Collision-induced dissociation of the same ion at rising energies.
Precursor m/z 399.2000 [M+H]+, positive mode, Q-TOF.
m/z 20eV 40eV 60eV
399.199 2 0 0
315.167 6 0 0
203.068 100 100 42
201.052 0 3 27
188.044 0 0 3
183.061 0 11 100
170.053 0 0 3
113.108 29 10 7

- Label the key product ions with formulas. 203.068 C13H9F2+; 201.052 C13H7F2+; 113.108 C6H13N2+
- State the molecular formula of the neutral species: C22H24F2N4O
- Predicted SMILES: Cc1nnc(C(C)N2CCN(C(c3ccc(F)cc3)c3ccc(F)cc3)CC2)o1
